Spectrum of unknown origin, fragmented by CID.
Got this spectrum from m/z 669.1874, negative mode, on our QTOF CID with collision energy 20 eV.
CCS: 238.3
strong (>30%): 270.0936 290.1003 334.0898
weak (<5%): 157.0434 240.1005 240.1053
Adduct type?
[2M-H]-
Calculate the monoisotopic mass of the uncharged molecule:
335.0969
The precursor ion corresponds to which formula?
C34H29F4N2O8-
Based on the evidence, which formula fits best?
C17H15F2NO4
Which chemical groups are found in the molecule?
carboxylic acid; amide; benzene ring
Structure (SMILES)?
O=C(O)Cc1cccc(NC(=O)Cc2cccc(OC(F)F)c2)c1
